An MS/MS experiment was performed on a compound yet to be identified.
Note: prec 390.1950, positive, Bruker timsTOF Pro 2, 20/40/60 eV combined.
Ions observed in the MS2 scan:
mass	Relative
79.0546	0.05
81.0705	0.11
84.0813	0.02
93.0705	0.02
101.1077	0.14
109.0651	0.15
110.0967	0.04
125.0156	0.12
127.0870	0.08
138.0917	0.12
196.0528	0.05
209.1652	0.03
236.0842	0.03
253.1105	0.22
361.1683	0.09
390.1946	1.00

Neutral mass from [M+H]+: 390.1950 - 1.0073 = 389.1877 Da.
Mass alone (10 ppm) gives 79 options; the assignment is C21H28ClN3O2, error +1.8 ppm, RDBE 9.
Key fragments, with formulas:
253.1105 C13H18ClN2O+, loss of C8H11NO
138.0917 C8H12NO+, loss of C13H17ClN2O
125.0156 C7H6Cl+, loss of C14H23N3O2; chlorobenzyl
109.0651 C7H9O+, loss of C14H20ClN3O
101.1077 C5H13N2+, loss of C16H16ClNO2
It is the C21H28ClN3O2 compound drawn as CC1CN(C(=O)C2CC23CCNCC3)CCN1C(=O)Cc1cccc(Cl)c1.
